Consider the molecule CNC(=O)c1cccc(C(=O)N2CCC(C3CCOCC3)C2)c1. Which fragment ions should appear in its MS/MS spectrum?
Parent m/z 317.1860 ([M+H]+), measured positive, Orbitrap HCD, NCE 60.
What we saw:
data = [(65.038, 6, "C5H5+"), (67.054, 2, "C5H7+"), (79.054, 3, "C6H7+"), (95.049, 2, "C6H7O+"), (103.017, 4, "C7H3O+"), (105.033, 6, "C7H5O+"), (106.065, 100, "C7H8N+"), (111.044, 3), (133.028, 16, "C8H5O2+"), (134.060, 38, "C8H8NO+"), (152.070, 13, "C8H10NO2+"), (162.055, 80, "C9H8NO2+")]
